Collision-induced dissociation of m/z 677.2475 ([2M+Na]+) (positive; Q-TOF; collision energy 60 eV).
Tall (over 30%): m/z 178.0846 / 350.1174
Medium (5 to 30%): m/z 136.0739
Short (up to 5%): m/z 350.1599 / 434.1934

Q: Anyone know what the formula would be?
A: C16H19F2NO4
Q: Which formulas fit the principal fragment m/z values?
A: 350.1174 C16H19F2NNaO4+, 178.0846 C8H13NNaO2+, 136.0739 C6H11NNaO+
Q: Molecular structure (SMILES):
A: Cc1cc(F)c(C(=O)N(CCC(=O)O)CC2CCCO2)cc1F
